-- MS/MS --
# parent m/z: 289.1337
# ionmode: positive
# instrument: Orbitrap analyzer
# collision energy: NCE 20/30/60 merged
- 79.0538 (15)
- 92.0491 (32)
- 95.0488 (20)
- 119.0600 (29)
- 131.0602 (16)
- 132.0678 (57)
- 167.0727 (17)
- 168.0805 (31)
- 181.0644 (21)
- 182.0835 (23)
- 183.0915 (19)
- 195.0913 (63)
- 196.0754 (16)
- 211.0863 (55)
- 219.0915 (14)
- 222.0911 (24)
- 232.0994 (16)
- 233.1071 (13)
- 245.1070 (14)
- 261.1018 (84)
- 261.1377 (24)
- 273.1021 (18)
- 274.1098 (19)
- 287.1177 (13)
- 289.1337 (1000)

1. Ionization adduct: [M+H-H2O]+
2. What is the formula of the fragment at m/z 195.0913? C13H11N2+
3. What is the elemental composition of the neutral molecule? C19H18N2O2
4. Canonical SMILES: Nc1ccccc1NC1=C2C(=O)c3ccccc3OC2CCC1
